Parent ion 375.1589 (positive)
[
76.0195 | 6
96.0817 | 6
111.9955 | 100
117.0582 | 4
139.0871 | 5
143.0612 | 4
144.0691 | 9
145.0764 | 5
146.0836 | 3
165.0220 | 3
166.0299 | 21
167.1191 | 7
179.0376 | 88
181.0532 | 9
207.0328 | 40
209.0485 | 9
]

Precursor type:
[M+H]+
Formula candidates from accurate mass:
C19H23ClN4O2 (+1.8 ppm), C9H20F6N6O3 (+4.1 ppm), C16H26F4O3S (-6.0 ppm), C16H33Cl2O3P (-7.5 ppm), C19H28F2OS2 (-8.9 ppm); 102 CHNOPSFCl formulas within 10 ppm
Formula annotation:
C19H23ClN4O2
Top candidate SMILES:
CCc1nc2ccc(Cl)cn2c1C(=O)N1CCC2(CCN(C)C2=O)CC1
MS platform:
Bruker timsTOF Pro 2
Which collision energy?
60 eV
Collision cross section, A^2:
185.4
